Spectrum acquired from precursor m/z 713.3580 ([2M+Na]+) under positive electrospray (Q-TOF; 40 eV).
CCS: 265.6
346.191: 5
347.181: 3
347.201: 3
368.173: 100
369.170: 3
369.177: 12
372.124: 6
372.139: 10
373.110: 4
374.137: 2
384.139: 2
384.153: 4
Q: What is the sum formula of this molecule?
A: C22H23N3O
